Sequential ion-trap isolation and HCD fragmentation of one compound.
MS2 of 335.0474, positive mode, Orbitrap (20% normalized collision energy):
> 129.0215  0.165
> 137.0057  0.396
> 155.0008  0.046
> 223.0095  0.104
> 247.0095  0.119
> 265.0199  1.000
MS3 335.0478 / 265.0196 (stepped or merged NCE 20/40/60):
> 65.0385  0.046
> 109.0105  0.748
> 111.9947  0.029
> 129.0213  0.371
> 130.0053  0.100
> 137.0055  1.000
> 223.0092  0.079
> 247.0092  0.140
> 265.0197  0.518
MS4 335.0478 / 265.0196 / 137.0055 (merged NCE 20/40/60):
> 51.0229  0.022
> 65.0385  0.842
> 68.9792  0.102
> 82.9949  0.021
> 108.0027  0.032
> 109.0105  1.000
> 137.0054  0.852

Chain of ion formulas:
C13H12ClN6OS+, minus CH2N4 gives C12H10ClN2OS+, minus C5H5ClN2 gives C7H5OS+
Which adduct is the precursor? [M+H]+. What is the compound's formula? C13H11ClN6OS. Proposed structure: O=C(CC(c1ccsc1)n1cnnn1)Nc1ccc(Cl)cn1.
